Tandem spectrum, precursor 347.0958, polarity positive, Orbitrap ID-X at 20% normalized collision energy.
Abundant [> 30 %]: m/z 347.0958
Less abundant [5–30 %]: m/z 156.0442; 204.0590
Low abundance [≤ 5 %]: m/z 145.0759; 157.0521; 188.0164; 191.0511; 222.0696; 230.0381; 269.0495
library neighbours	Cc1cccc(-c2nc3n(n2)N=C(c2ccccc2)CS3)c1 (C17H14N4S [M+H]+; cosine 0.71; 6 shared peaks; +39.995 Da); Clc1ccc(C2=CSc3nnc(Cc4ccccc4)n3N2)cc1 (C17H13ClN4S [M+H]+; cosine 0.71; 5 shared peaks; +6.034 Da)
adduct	[M+H]+
formula	C19H14N4OS
precursor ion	C19H15N4OS+
fragments	204.0590 C10H10N3S+; 156.0442 C10H6NO+
smiles	c1ccc(Cc2nnc3n2N=C(c2cc4ccccc4o2)CS3)cc1
